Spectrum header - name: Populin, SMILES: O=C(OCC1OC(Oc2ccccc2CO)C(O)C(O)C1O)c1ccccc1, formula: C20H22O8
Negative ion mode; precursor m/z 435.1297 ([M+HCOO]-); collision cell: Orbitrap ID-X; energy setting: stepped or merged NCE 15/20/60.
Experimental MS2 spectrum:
{44.9978, 42}(CHO2-)  {93.0342, 4}(C6H5O-)  {121.0292, 25}(C7H5O2-)  {123.0446, 100}(C7H7O2-)  {389.1217, 4}(C20H21O8-)  {435.1275, 5}.
